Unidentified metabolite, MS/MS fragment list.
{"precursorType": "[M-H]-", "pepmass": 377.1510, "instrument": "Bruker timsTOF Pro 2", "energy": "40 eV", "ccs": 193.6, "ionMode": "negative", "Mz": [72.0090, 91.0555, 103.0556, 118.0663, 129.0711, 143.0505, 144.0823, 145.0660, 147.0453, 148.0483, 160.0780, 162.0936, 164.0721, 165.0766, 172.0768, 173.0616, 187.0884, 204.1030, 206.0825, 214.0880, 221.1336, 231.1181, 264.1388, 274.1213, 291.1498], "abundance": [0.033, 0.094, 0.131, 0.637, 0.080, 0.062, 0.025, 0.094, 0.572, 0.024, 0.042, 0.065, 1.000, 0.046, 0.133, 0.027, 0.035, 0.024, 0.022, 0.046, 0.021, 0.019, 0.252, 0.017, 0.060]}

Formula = C22H22N2O4
Smiles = CC(=O)N1C=Cc2ccccc2C1CC(=O)NC(Cc1ccccc1)C(=O)O
